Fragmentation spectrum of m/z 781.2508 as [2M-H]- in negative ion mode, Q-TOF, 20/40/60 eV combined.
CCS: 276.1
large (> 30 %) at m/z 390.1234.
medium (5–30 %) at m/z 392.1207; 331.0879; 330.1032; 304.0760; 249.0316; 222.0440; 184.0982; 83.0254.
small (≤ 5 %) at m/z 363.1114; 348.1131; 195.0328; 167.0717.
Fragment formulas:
390.1234 C19H21ClN3O4-; 222.0440 C10H9ClN3O-; 83.0254 C3H3N2O-
What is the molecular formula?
C19H22ClN3O4
RDBE:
10
Proposed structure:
Cc1nc(C(NC(=O)CC2CCC(C(=O)O)CC2)c2ccc(Cl)cc2)no1
